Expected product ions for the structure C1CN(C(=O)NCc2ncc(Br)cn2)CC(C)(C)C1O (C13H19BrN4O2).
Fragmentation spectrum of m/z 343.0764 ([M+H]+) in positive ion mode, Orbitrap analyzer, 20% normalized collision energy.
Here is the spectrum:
112.1121 99
130.1227 921
138.0915 184
156.1019 999
187.9819 29
213.9614 395
343.0766 331
